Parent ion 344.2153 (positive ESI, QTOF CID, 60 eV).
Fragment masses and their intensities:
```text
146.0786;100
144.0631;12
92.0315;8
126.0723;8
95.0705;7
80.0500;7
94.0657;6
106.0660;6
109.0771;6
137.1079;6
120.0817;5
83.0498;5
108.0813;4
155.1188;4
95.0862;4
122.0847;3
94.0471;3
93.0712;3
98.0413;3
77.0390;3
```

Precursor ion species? [M+H]+. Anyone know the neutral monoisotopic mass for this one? 343.2071. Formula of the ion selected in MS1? C17H28F2N3O2+. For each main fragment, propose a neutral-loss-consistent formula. 146.0786 C7H10F2N+; 137.1079 C8H13N2+; 94.0657 C6H8N+; 92.0315 C3H4F2N+; 80.0500 C5H6N+. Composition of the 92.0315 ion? C3H4F2N+. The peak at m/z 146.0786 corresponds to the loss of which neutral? C10H18N2O2. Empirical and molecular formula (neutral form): C17H27F2N3O2. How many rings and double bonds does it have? 5. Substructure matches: tertiary amine; piperidine. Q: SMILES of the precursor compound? CC1(C)CC(c2noc(CC3CCN(CC(F)F)CC3)n2)CCO1.
